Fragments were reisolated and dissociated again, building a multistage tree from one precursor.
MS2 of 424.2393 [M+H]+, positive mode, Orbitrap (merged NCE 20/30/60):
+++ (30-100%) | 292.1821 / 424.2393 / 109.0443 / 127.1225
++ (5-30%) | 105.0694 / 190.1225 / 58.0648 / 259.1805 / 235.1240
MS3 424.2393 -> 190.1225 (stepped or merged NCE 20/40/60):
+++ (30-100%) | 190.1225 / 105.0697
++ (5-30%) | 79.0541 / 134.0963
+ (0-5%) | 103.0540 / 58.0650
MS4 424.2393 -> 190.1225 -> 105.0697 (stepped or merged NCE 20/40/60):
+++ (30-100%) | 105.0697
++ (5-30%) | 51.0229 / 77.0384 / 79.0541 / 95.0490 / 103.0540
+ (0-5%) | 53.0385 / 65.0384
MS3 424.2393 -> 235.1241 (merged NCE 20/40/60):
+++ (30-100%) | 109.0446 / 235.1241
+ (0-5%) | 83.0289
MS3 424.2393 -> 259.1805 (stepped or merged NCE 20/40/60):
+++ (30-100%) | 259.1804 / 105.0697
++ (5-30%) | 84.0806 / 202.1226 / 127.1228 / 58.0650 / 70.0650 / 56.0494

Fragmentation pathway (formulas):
C25H31FN3O2+ -(C13H15FN2O)-> C12H16NO+ -(C4H7NO)-> C8H9+
C25H31FN3O2+ -(C12H15NO)-> C13H16FN2O+
C25H31FN3O2+ -(C9H8FNO)-> C16H23N2O+
formula: C25H30FN3O2
smiles: Cc1cccc(CC(=O)N2CCCN(C3CCN(Cc4ccc(F)cc4)C3=O)CC2)c1
name: 1-[(4-FLUOROPHENYL)METHYL]-3-{4-[2-(3-METHYLPHENYL)ACETYL]-1,4-DIAZEPAN-1-YL}PYRROLIDIN-2-ONE
